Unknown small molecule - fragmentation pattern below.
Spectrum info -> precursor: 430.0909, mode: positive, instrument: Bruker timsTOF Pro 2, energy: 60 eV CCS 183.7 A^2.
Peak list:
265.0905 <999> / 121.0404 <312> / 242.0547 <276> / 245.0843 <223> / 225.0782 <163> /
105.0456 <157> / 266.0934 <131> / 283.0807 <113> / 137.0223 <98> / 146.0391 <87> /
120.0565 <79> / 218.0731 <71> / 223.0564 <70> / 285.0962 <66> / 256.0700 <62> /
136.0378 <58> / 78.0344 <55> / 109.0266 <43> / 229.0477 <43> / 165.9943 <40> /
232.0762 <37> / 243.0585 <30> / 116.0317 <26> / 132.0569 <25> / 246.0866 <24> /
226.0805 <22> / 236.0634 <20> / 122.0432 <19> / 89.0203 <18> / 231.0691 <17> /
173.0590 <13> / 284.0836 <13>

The [M+H]+ assignment implies a neutral mass of 430.0909 - 1.0073 = 429.0836 Da.
Of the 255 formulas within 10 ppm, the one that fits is C15H14F3N7O3S (+1.2 ppm, RDBE 11).
Interpretation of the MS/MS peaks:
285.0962 C12H12F3N4O+, loss of C3H3N3O2S
283.0807 C12H10F3N4O+, loss of C3H5N3O2S
256.0700 C11H9F3N3O+, loss of C4H6N4O2S
242.0547 C10H7F3N3O+, loss of C5H8N4O2S
109.0266 C4H4F3+, loss of C11H11N7O3S
Rough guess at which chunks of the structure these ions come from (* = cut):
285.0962 *N1CCC(c2nc(-c3cccnc3)no2)(C(F)(F)F)C1
283.0807 *N1CCC(c2nc(-c3cccnc3)no2)(C(F)(F)F)C1
Formula C15H14F3N7O3S - structure Cn1nncc1S(=O)(=O)N1CCC(c2nc(-c3cccnc3)no2)(C(F)(F)F)C1.
